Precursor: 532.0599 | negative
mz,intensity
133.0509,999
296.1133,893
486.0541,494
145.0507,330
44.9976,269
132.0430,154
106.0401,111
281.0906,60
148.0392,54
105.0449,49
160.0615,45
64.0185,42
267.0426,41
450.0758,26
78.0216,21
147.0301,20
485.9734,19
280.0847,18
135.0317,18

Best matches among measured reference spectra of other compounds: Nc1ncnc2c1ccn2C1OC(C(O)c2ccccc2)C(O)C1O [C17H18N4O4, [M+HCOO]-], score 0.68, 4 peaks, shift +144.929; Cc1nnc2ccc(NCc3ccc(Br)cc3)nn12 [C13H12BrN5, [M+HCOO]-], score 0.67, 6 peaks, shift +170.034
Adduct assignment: [M+HCOO]-
Formula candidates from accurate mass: C17H24ClFNO8PS (-3.3 ppm), C22H19Cl2N5O2S (-4.0 ppm), C23H16ClF6NS (+4.3 ppm); 229 CHNOPSFCl formulas within 5 ppm
Composition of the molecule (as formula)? C22H19Cl2N5O2S
Major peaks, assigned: 486.0541 C22H18Cl2N5O2S-
Which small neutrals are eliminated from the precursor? CH2O2 (formic acid from the adduct) to 486.0541
Ring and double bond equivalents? 15
Structure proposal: COc1ccc(C(=O)NCCc2nnc3ccc(SCc4ccc(Cl)cc4Cl)nn23)cc1
Instrument: Orbitrap ID-X
Energy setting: merged NCE 15/20/60
